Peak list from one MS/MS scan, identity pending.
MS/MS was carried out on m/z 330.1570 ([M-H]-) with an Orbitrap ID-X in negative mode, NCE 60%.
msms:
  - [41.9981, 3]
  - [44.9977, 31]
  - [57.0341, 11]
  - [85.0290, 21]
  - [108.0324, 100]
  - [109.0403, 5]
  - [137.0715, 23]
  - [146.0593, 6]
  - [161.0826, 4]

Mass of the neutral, [M-H]- basis: 330.1570 + 1.0073 = 331.1643 Da
Entry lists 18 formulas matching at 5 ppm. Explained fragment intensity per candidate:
C16H21N5O3 -0.5 ppm, 100%
C10H22N9O2P +2.6 ppm, 100%
C11H21F4N5O2 +3.4 ppm, 85%
C13H22FN5O4 -3.9 ppm, 100%
Rather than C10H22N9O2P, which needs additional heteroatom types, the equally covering C16H21N5O3 is selected (-0.5 ppm, RDBE 9).
Which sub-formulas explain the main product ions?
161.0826 C8H9N4-, loss of C8H11NO3
146.0593 C7H6N4-, loss of C9H14NO3
137.0715 C7H9N2O-, loss of C9H11N3O2
109.0403 C5H5N2O-, loss of C11H15N3O2
85.0290 C4H5O2-, loss of C12H15N5O
57.0341 C3H5O-, loss of C13H15N5O2
Solution: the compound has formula C16H21N5O3 and SMILES Cc1nn(C)c2ncc(NC(=O)N3CCOC4(CCOC4)C3)cc12.
